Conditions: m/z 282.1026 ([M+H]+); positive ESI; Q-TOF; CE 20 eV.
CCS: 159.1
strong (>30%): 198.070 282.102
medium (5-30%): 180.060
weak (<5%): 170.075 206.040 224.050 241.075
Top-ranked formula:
C11H15N5O2S
What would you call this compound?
(3R,5R)-1-(3-ethyl-1,2,4-thiadiazol-5-yl)-5-(3-methyl-1,2,4-oxadiazol-5-yl)pyrrolidin-3-ol
Any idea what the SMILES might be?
CCc1nsc(N2CC(O)CC2c2nc(C)no2)n1
